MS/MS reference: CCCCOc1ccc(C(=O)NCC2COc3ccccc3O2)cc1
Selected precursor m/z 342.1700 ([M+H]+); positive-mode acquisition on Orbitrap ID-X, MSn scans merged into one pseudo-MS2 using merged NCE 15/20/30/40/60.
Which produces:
ProductMz | Rel. Int. | annotation
----- | ----- | -----
41.0386 | 2 | C3H5+
57.0697 | 4 | C4H9+
65.0385 | 47 | C5H5+
93.0334 | 3 | C6H5O+
111.0439 | 12 | C6H7O2+
121.0282 | 100 | C7H5O2+
177.0910 | 64 | C11H13O2+
342.1697 | 15 | C20H24NO4+
